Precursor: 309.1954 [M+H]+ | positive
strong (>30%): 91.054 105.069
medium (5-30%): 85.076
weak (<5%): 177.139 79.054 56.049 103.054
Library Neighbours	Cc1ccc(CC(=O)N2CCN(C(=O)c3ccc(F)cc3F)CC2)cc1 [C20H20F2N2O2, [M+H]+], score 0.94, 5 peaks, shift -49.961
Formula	C20H24N2O
Fragments	177.139 C11H17N2+; 105.069 C8H9+; 91.054 C7H7+; 85.076 C4H9N2+; 79.054 C6H7+
Rdbe	10
Smiles	c1cccc(CN2CCN(C(=O)C(C)c3ccccc3)CC2)c1
Instrument	Orbitrap ID-X
Collision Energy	60% (normalized)
